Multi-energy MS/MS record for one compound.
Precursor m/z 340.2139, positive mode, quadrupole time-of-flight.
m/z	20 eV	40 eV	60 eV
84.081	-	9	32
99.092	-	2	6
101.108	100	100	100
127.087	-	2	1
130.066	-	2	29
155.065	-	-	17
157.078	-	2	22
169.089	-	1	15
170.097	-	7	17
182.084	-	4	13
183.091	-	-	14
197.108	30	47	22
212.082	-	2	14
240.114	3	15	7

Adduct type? [M+H]+
Assign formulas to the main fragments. 240.114 C14H14N3O+; 212.082 C12H10N3O+; 197.108 C13H13N2+; 183.091 C12H11N2+; 182.084 C12H10N2+; 169.089 C12H11N+; 157.078 C10H9N2+; 101.108 C5H13N2+
From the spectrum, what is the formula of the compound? C19H25N5O
Assigned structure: CC1CN(C(=O)NCc2ccc(-n3ccc(C4CC4)n3)cc2)CCN1
